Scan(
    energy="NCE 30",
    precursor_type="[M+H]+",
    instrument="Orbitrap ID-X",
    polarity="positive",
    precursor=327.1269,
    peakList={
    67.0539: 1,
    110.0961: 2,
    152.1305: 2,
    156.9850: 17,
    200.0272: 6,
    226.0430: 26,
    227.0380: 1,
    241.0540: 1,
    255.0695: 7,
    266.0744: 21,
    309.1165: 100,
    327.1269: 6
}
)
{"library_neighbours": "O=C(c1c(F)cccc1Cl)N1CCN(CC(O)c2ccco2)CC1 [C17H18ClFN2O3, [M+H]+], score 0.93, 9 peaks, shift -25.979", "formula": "C16H20ClFN2O2", "fragments": "309.1165 C16H19ClFN2O+; 266.0744 C14H14ClFNO+; 226.0430 C11H10ClFNO+", "smiles": "O=C(c1c(F)cccc1Cl)N1CCN(CC(O)C2CC2)CC1"}
